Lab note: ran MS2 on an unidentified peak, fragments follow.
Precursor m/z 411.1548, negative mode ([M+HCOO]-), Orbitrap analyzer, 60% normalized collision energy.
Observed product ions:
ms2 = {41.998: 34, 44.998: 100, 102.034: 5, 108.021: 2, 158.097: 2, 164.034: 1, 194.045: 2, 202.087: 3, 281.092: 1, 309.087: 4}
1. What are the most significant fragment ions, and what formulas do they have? 309.087 C17H13N2O4-, 202.087 C12H12NO2-, 102.034 C7H4N-, 41.998 CNO-
2. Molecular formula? C21H22N2O4
3. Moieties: amide, methoxy, benzene ring, indole
4. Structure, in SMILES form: COc1cc2c(cc1C(=O)NCCc1c[nH]c3ccccc13)OCCCO2
